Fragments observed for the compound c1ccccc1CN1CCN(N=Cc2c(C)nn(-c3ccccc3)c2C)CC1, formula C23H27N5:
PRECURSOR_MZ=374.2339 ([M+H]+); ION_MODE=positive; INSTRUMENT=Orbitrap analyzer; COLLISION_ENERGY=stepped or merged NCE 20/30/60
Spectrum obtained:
strong (>30%): 91.054 175.123
medium (5-30%): 72.081 105.070 118.065 132.081 134.097 146.097 160.100 176.131 177.139 185.108 374.234
weak (<5%): 70.065 103.054 104.062
